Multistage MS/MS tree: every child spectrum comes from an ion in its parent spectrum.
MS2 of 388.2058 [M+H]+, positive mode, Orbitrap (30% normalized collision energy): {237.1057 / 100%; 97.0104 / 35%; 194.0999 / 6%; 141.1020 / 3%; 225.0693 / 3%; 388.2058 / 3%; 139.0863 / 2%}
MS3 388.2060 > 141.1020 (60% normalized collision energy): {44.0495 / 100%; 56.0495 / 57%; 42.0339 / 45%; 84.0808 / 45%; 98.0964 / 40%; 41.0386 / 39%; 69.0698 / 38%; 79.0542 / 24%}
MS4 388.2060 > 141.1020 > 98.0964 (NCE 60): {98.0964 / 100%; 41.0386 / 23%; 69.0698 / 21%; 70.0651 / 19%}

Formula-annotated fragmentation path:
C21H30N3O2S+ -(C14H17NOS)-> C7H13N2O+ -(CHNO)-> C6H12N+
1. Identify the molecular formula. C21H29N3O2S
2. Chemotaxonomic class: Benzenoids > Phenol ethers > Anisoles
3. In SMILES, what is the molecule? COc1ccc(CCNC(=O)NCC2CCN(Cc3ccsc3)CC2)cc1
